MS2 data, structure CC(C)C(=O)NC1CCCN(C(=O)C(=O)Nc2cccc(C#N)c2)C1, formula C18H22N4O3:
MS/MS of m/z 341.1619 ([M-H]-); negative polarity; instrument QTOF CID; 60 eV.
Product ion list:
**big peaks, >30%** 86.0616
**mid-size peaks, 5-30%** 112.0768,117.0457,139.0876,143.0253,167.1189,169.1353
Collision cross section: 184.8
